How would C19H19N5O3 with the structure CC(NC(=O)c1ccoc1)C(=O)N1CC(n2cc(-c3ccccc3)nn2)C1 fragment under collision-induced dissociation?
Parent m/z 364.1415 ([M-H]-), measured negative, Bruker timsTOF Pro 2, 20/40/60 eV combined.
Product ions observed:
m/z: 89.040; Int: 5 / m/z: 116.051; Int: 98 / m/z: 117.048; Int: 39 / m/z: 144.057; Int: 100 <C8H6N3-> / m/z: 171.093; Int: 3 <C11H11N2-> / m/z: 336.137; Int: 4 / m/z: 364.141; Int: 6 <C19H18N5O3->
